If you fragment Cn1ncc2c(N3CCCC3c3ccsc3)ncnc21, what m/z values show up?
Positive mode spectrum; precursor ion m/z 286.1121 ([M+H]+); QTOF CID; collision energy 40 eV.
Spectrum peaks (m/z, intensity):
dominant: 137.0421 [C8H9S+], 103.0551, 97.0112 [C5H5S+]
intermediate: 202.1102 [C10H12N5+], 162.0776 [C7H8N5+], 150.0781 [C6H8N5+], 135.0269 [C8H7S+], 133.0512 [C6H5N4+], 122.0183 [C7H6S+], 109.0116 [C6H5S+], 93.0703, 91.0546, 77.0394
minor: 186.0784 [C9H8N5+], 111.0264 [C6H7S+], 109.0439, 78.0468, 70.0655 [C4H8N+]
